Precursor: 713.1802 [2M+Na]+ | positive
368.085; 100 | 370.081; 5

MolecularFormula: C17H16FN3O2S
Proposed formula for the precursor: C34H32F2N6NaO4S2+
MS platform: Bruker timsTOF Pro 2
Energy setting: 20 eV
Collision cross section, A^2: 249.9
